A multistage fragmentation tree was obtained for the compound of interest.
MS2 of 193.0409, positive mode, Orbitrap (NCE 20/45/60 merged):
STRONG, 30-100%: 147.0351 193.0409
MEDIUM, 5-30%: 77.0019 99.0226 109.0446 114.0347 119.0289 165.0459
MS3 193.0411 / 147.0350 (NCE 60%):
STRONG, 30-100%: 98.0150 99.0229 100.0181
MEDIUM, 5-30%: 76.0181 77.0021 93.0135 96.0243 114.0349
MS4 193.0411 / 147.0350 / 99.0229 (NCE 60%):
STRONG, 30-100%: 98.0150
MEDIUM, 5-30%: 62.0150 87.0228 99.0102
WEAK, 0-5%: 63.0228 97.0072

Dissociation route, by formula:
C9H6FN2O2+, minus CH2O2 gives C8H4FN2+, minus FHN2 gives C8H3+
Question: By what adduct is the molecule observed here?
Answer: [M+H]+
Question: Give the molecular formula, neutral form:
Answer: C9H5FN2O2
Question: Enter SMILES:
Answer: O=C(O)c1cc2ccc(F)cc2nn1
